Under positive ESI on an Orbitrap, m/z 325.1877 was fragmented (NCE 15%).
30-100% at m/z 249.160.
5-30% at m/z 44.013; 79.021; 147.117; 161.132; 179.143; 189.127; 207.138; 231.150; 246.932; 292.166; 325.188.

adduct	[M+H]+
formula	C15H24N4O4
fragments	249.160 C14H21N2O2+, 231.150 C14H19N2O+, 161.132 C12H17+
smiles	NC(=O)c1noc(C(CCCC2CCCCC2)CC(=O)NO)n1
